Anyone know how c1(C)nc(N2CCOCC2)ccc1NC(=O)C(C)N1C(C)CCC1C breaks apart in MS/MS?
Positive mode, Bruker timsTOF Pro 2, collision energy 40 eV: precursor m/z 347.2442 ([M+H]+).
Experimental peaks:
126.128/100 (C8H16N+)
194.130/4 (C10H16N3O+)
204.114/8 (C11H14N3O+)
220.145/5 (C12H18N3O+)
233.117/4 (C12H15N3O2+)
248.140/14 (C13H18N3O2+)
Ion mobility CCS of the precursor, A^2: 193.1
